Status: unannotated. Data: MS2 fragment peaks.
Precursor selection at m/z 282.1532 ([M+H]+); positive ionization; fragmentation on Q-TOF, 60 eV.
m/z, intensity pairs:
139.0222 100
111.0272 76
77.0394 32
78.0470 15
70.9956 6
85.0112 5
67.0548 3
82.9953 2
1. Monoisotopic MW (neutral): 281.1449
2. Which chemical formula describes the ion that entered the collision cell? C15H24NO2S+
3. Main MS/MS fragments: 139.0222 C7H7OS+; 111.0272 C6H7S+; 78.0470 C6H6+
4. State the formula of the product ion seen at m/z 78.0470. C6H6+
5. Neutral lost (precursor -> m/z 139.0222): C8H17NO
6. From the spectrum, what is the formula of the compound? C15H23NO2S
7. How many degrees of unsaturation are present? 5
8. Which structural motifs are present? amide; thiophene
9. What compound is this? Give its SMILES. Cc1cc(C(=O)NCCCC2CCCCO2)c(C)s1
